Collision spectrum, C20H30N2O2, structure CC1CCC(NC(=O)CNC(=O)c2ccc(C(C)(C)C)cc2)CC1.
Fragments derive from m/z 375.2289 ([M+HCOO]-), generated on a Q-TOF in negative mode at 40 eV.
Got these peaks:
mz: [329.223,190.123,216.103,195.113,167.119,133.102,172.113,188.107]
intensity: [100,22,19,16,6,5,4,2]
Collision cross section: 206.3
